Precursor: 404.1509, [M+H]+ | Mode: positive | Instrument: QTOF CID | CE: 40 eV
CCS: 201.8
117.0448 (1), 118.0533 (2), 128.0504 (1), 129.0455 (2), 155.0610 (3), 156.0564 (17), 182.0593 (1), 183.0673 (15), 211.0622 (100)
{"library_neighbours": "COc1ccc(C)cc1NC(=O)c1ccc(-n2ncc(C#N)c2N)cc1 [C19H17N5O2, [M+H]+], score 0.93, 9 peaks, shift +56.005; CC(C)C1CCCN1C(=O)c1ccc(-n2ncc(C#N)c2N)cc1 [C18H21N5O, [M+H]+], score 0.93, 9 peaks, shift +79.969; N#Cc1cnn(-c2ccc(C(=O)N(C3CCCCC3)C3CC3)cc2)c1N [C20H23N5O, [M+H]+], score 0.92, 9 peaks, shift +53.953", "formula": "C17H21N7O3S", "fragments": "211.0622 C11H7N4O+; 183.0673 C10H7N4+; 156.0564 C9H6N3+", "rdbe": "11", "groups": "amide, nitrile, sulfonamide, benzene ring, piperazine, pyrazole", "smiles": "c1nn(-c2ccc(C(=O)N3CCN(S(=O)(=O)N(C)C)CC3)cc2)c(N)c1C#N", "name": "4-[4-(5-amino-4-cyano-1H-pyrazol-1-yl)benzoyl]-N,N-dimethylpiperazine-1-sulfonamide"}
